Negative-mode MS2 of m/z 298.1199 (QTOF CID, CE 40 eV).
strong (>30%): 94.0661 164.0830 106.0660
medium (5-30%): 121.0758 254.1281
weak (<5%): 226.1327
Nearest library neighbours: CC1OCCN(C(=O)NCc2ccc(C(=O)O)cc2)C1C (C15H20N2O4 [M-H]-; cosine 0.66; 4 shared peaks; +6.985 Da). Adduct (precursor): [M-H]-. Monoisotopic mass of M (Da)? 299.1270. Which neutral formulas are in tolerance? C16H17N3O3 (+0.6 ppm), C10H23Cl2N5O (-2.6 ppm), C13H21ClF3NO (+2.7 ppm), C11H23F2N3S2 (-9.9 ppm); 32 CHNOPSFCl formulas within 10 ppm. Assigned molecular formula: C16H17N3O3. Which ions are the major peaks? 164.0830 C8H10N3O-, 106.0660 C7H8N-, 94.0661 C6H8N-. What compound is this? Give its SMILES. Cc1ccc(NC(=O)c2c(C3CC3)cnn2C)cc1C(=O)O.
